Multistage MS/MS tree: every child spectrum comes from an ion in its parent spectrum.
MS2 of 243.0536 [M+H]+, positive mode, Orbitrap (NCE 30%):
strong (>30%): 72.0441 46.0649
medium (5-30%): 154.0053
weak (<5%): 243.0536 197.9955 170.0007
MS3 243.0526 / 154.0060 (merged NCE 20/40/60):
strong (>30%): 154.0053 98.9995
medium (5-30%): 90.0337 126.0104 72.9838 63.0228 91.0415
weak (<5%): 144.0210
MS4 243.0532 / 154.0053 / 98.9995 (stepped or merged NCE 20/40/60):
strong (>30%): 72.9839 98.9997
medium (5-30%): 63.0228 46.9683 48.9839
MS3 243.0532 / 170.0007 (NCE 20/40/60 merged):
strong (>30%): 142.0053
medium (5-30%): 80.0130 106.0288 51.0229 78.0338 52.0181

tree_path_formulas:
C10H12ClN2O3+, minus C3H7NO2 gives C7H5ClNO+, minus C2HNO gives C5H4Cl+
C10H12ClN2O3+, minus C3H7NO gives C7H5ClNO2+
Candidate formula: C10H11ClN2O3. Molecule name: 2-chloro-4-[(dimethylcarbamoyl)amino]benzoic acid. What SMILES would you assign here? CN(C)C(=O)Nc1ccc(C(=O)O)c(Cl)c1.
